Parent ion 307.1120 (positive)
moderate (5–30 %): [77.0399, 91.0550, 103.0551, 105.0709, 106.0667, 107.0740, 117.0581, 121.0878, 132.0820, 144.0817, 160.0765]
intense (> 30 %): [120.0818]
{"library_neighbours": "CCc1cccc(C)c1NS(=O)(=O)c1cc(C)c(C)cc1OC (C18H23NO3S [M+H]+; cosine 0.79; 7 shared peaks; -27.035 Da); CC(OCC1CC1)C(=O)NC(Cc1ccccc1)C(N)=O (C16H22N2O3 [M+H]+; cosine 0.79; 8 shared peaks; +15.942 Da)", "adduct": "[M+H]+", "candidate_formulas": "C15H16ClFN4 (-0.1 ppm), C15H15F5O (+1.4 ppm), C20H15FO2 (-2.9 ppm), C15H18N2O3S (+3.0 ppm), C17H19ClO3 (+8.0 ppm); 53 CHNOPSFCl formulas within 10 ppm", "formula": "C15H18N2O3S", "fragments": "132.0820 C9H10N+; 120.0818 C8H10N+; 117.0581 C8H7N+; 107.0740 C7H9N+; 106.0667 C7H8N+; 105.0709 C8H9+; 91.0550 C7H7+; 77.0399 C6H5+", "rdbe": "8", "groups": "amide; benzene ring", "smiles": "Cc1cc(CS(=O)CC(=O)Nc2c(C)cccc2C)no1", "instrument": "Bruker timsTOF Pro 2", "collision_energy": "60 eV"}
